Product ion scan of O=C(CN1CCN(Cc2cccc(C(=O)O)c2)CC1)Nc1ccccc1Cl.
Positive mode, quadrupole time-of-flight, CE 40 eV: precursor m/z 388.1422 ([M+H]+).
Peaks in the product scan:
- major (30-100%): 135.045 190.087 233.129
- moderate (5-30%): 70.066 97.076 98.084 99.092
- minor (0-5%): 149.061
